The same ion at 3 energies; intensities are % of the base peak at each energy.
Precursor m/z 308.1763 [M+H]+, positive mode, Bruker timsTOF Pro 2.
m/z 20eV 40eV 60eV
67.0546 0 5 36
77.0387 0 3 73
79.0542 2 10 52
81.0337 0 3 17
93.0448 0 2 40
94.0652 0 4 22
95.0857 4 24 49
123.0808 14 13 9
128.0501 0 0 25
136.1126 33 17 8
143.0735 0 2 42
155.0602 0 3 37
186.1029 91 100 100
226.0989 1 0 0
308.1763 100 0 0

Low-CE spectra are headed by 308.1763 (C19H22N3O+); high-CE spectra are headed by 186.1029 (C11H12N3+).
{"formula": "C19H21N3O", "smiles": "CN(C(=O)C1C2CCCCC21)c1ccc(-c2ccccc2)nn1"}
